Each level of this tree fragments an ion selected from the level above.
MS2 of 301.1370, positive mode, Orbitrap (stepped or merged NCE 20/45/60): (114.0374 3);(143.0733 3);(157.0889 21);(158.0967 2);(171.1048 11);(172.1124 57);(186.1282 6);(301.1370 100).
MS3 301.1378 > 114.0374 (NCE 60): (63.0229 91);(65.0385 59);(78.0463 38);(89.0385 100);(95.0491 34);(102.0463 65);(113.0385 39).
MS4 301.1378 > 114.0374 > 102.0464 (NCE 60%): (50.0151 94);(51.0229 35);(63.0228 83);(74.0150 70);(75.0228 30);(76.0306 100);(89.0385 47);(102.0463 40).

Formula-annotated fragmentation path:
C17H21N2OS+ -(C12H13NO)-> C5H8NS+
ADDUCT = [M+H]+
FORMULA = C17H20N2OS
SMILES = CCc1ccc2nc(C)cc(C(=O)N3CCSCC3)c2c1
NAME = 6-ETHYL-2-METHYL-4-(THIOMORPHOLINE-4-CARBONYL)QUINOLINE
